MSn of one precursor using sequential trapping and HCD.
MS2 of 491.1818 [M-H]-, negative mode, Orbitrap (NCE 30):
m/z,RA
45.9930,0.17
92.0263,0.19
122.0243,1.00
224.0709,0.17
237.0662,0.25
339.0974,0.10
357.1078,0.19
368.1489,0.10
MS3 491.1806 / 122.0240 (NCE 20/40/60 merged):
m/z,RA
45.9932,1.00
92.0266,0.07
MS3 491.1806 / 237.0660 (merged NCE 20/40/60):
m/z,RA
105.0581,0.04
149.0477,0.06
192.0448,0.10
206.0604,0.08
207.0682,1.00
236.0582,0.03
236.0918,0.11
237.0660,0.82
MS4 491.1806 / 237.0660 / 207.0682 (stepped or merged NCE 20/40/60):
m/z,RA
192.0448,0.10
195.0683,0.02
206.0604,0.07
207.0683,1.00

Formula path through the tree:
C27H27N2O7-, minus C21H23NO5 gives C6H4NO2-
C27H27N2O7-, minus C13H18O5 gives C14H9N2O2-, minus NO gives C14H9NO-
{"formula": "C27H28N2O7", "name": "cilnidipine", "smiles": "COCCOC(=O)C1=C(C)NC(C)=C(C(=O)OCC=Cc2ccccc2)C1c1cccc([N+](=O)[O-])c1"}
